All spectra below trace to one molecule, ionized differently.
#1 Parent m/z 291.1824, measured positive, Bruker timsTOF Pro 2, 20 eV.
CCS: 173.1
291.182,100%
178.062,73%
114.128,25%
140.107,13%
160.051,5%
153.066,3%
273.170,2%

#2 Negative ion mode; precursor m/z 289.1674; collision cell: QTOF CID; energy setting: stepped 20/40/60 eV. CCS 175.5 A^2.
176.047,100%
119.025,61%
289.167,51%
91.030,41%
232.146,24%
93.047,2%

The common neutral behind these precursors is 290.1751 from 291.1824 as [M+H]+; 290.1747 from 289.1674 as [M-H]-.
{"formula": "C15H22N4O2", "fragments": "from the [M+H]+ precursor, 178.062 C8H8N3O2+, 160.051 C8H6N3O+, 140.107 C8H14NO+, 114.128 C7H16N+", "name": "N-[6-(methylcarbamoyl)pyridin-2-yl]azocane-1-carboxamide", "smiles": "CNC(=O)c1cccc(NC(=O)N2CCCCCCC2)n1"}
